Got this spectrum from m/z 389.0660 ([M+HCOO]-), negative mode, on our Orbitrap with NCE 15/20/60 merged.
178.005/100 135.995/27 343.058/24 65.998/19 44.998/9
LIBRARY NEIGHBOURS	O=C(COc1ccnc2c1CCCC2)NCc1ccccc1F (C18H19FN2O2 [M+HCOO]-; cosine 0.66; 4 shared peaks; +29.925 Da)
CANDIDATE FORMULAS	C13H16N2O7S (-0.1 ppm), C16H13ClN4O3 (+0.5 ppm), C15H21O3PS2 (+2.4 ppm), C12H14F2N6S2 (-3.3 ppm), C11H21O8PS (-4.9 ppm); 58 CHNOPSFCl formulas within 5 ppm
FORMULA	C16H13ClN4O3
PRECURSOR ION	C17H14ClN4O5-
RDBE	12
GROUPS	amide; benzene ring; aryl chloride
SMILES	Cn1nc(C(=O)NCc2cc(-c3ccc(Cl)cc3)on2)ccc1=O
